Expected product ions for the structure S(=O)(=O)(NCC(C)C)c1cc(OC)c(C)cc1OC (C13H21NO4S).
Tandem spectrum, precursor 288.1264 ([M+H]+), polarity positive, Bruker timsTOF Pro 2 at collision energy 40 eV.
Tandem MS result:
77.0393:20%;91.0548:100%;93.0705:6%;105.0340:6%;106.0417:10%;107.0495:7%;108.0573:14%;121.0652:19%;123.0813:18%;124.0524:6%;136.0530:8%;139.0759:30%
